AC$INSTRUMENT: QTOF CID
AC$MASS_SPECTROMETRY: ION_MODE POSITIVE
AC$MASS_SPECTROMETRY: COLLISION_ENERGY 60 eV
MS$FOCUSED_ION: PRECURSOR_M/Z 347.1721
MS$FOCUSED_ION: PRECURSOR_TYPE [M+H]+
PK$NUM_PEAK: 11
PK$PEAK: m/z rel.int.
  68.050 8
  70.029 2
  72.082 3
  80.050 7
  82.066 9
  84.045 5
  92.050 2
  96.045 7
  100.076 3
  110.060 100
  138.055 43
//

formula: C17H22N4O4
smiles: Cc1cc(CCC(=O)N2CC(C)OC(c3nc(C4CC4)no3)C2)no1
